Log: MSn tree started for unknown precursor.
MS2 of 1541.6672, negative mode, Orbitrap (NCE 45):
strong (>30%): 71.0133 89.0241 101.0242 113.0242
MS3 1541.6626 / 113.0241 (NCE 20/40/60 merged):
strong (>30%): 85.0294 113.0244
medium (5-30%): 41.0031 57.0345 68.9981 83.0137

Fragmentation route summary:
C70H109O37-, minus C65H104O34 gives C5H5O3-
- Identify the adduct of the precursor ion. [M-H]-
- Based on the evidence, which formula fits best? C70H110O37
- Any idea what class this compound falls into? Prenol lipids / Terpene glycosides
- Inferred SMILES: CC1OC(OC2C(C)OC(OC(=O)C34CCC(C)(C)CC3C3=CCC5C6(C)CCC(OC7OC(C(=O)O)C(O)C(OC8OCC(O)C(O)C8O)C7OC7OC(CO)C(O)C(O)C7O)C(C)(C=O)C6CCC5(C)C3(C)CC4O)C(OC3OC(CO)C(O)C(O)C3O)C2O)C(O)C(O)C1OC1OCC(O)C(O)C1O
